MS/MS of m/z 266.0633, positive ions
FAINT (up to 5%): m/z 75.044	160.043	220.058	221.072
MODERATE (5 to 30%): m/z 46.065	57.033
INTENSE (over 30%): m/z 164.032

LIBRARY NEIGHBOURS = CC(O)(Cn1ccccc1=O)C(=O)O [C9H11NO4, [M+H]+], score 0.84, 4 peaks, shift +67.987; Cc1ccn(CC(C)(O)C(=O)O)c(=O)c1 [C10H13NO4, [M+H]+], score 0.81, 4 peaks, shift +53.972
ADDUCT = [M+H]+
CANDIDATE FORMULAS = C10H10F3NO4 (-0.6 ppm), C8H13ClFN5S (-1.5 ppm), C11H11F4NS (+4.5 ppm); 15 CHNOPSFCl formulas within 5 ppm
FORMULA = C10H10F3NO4
FRAGMENTS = 164.032 C6H5F3NO+; 75.044 C3H7O2+; 57.033 C3H5O+
RDBE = 5
GROUPS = carboxylic acid; alcohol; pyridine; trifluoromethyl
SMILES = CC(O)(Cn1cc(C(F)(F)F)ccc1=O)C(=O)O
INSTRUMENT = Orbitrap ID-X
COLLISION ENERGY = 60% (normalized)
